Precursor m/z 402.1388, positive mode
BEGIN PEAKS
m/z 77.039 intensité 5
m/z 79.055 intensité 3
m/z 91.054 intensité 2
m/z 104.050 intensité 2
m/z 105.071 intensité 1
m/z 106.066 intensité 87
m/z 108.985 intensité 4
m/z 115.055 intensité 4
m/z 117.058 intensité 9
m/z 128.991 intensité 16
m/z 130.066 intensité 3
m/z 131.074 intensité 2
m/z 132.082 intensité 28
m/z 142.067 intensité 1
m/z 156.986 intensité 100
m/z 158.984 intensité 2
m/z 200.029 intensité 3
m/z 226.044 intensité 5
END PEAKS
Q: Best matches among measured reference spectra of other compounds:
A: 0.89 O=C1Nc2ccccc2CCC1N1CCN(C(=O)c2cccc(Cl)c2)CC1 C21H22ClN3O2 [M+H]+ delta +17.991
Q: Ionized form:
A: [M+H]+
Q: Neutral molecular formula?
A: C21H21ClFN3O2
Q: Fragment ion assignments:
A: 226.044 C11H10ClFNO+, 156.986 C7H3ClFO+, 128.991 C6H3ClF+, 106.066 C7H8N+, 77.039 C6H5+
Q: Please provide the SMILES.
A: O=C1Nc2ccccc2CCC1N1CCN(C(=O)c2c(F)cccc2Cl)CC1
Q: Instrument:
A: Bruker timsTOF Pro 2
Q: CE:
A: 60 eV
Q: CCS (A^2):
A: 195.1
